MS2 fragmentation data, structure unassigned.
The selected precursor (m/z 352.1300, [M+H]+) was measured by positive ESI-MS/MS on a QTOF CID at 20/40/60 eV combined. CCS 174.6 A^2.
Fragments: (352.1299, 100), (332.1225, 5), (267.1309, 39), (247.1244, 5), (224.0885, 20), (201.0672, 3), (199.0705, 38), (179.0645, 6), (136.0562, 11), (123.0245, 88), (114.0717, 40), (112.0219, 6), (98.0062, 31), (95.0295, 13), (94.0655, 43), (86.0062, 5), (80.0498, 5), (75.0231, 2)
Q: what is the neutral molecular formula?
C17H19F2N3OS
Functional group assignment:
amide; tertiary amine; benzene ring; pyrrolidine; thiazole; aryl fluoride
SMILES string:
CN(CC1CC(F)CN1Cc1nccs1)C(=O)c1ccccc1F
